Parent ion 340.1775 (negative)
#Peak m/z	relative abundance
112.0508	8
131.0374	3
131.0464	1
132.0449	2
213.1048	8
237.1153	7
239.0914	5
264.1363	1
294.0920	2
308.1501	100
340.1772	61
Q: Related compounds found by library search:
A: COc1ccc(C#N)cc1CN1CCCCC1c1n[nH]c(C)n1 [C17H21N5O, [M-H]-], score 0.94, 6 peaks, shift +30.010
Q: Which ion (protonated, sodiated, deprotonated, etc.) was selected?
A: [M-H]-
Q: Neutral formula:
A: C18H23N5O2
Q: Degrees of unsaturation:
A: 10
Q: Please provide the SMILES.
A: COCc1n[nH]c(C2CCCCN2Cc2cc(C#N)ccc2OC)n1
Q: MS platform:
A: Bruker timsTOF Pro 2
Q: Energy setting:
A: 20 eV
Q: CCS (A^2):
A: 204.7
